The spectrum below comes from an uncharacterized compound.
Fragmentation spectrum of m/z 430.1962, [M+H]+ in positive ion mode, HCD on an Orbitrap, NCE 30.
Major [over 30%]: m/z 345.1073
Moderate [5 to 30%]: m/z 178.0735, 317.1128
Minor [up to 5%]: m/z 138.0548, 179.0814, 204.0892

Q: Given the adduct [M+H]+, what is the neutral mass? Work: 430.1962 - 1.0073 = 429.1889 Da.
Exam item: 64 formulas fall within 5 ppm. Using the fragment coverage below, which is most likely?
C14H30F2N7O2PS +0.4 ppm, 100%
C17H28ClN7O4 -0.5 ppm, 100%
C12H25F2N9O6 -1.5 ppm, 98%
C20H29F2N3O3S -2.0 ppm, 100%
C22H27N3O6 -2.5 ppm, 100%
Tie-break: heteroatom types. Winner C22H27N3O6 (-2.5 ppm, RDBE 11); runner-up C17H28ClN7O4 needs more element kinds.
Working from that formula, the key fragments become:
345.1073 C17H17N2O6+, loss of piperidine (C5H11N)
317.1128 C16H17N2O5+, loss of C6H11NO
178.0735 C9H10N2O2+, loss of C13H18NO4
138.0548 C7H8NO2+, loss of C15H20N2O4
Fragment-to-structure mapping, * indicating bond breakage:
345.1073 *C(=O)COc1coc(CN2CCN(C(=O)c3ccco3)CC2)cc1=O
317.1128 *COc1coc(CN2CCN(C(=O)c3ccco3)CC2)cc1=O
178.0735 *N1CCN(C(=O)c2ccco2)CC1
Verdict: O=C(COc1coc(CN2CCN(C(=O)c3ccco3)CC2)cc1=O)N1CCCCC1 (formula C22H27N3O6).
